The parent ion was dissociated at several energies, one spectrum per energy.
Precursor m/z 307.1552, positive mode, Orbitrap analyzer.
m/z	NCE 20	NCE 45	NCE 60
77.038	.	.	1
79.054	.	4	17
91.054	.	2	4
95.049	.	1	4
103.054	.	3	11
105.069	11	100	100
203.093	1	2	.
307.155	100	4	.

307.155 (C18H19N4O+) dominates at low energy and 105.069 (C8H9+) at high energy.
Which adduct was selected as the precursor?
[M+H]+
Major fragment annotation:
105.069 C8H9+, 103.054 C8H7+, 79.054 C6H7+
Chemical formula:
C18H18N4O
Inferred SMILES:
O=c1nc(NCCc2ccccc2)[nH]nc1Cc1ccccc1
